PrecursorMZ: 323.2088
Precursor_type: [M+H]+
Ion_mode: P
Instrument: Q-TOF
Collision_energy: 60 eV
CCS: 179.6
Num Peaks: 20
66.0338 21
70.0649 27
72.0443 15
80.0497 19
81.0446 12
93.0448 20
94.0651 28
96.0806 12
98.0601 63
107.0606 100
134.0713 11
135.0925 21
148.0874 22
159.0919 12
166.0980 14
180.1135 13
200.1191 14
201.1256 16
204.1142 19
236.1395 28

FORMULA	C16H26N4O3
SMILES	COCc1nc(C)cc(N2CCCC(O)(CC(=O)N(C)C)C2)n1
